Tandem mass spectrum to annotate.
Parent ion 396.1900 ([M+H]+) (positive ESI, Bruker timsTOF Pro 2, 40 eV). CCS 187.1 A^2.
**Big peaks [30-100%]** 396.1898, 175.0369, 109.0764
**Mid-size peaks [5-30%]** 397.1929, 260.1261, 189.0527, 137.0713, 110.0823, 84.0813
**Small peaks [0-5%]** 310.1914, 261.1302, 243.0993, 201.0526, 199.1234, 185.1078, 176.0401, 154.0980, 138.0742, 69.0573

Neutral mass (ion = [M+H]+): 396.1900 - 1.0073 = 395.1827 Da.
Elemental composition C20H24F3N3O2 (+1.7 ppm, RDBE 9), picked from 84 formulas within 10 ppm.
Explaining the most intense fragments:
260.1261 C13H17F3NO+, loss of C7H8N2O
201.0526 C10H8F3O+, loss of C10H17N3O
189.0527 C9H8F3O+, loss of C11H17N3O
175.0369 C8H6F3O+, loss of C12H19N3O
137.0713 C7H9N2O+, loss of C13H16F3NO
109.0764 C6H9N2+, loss of C14H16F3NO2
84.0813 C5H10N+, loss of C15H15F3N2O2
Likely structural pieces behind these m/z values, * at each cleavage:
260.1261 *N1CCCC1(C)Cc1ccc(OC(F)(F)F)cc1
201.0526 *C(*)(C)Cc1ccc(OC(F)(F)F)cc1
175.0369 *Cc1ccc(OC(F)(F)F)cc1
137.0713 *C(=O)Cc1c(C)n[nH]c1C
Correct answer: Cc1n[nH]c(C)c1CC(=O)N1CCCC1(C)Cc1ccc(OC(F)(F)F)cc1 with formula C20H24F3N3O2
